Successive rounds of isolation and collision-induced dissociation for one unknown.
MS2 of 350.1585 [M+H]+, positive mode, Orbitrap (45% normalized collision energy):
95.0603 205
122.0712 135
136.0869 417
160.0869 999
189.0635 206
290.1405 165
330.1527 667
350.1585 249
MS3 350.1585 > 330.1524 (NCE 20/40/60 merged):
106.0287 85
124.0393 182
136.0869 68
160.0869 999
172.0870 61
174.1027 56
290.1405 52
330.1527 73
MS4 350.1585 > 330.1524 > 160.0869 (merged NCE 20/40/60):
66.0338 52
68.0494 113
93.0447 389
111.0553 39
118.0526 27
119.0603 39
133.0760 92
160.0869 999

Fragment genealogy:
C17H19F3N5+ -(FH)-> C17H18F2N5+ -(C8H8F2N2)-> C9H10N3+
What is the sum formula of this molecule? C17H18F3N5
Candidate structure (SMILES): Cc1ccnc(N2CC3CN(c4ccc(C(F)(F)F)nc4)CC3C2)n1
